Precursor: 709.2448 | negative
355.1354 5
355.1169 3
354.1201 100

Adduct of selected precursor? [2M-H]-. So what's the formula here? C15H16F3N5O2. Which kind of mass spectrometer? Bruker timsTOF Pro 2. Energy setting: 40 eV. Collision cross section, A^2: 238.4.
